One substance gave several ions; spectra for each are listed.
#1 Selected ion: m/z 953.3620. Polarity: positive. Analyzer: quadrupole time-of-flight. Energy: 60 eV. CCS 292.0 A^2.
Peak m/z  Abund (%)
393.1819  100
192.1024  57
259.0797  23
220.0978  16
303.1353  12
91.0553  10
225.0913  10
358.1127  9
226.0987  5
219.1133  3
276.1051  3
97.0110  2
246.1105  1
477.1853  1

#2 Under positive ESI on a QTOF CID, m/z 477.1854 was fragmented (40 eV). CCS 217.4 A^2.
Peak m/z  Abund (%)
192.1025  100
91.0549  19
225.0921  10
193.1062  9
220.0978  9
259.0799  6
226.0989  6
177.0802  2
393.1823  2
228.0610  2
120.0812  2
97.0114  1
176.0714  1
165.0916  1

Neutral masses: 476.1774 from 953.3620 as [2M+H]+, 476.1781 from 477.1854 as [M+H]+.
1. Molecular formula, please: C27H28N2O4S
2. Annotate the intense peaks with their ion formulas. from the [M+H]+ precursor, 259.0799 C15H15O2S+; 220.0978 C12H14NO3+; 192.1025 C11H14NO2+; 91.0549 C7H7+
3. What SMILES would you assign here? c1cccc(CN2CC(C(=O)N3CCc4cc(OC)c(OC)cc4C3c3cccs3)CC2=O)c1
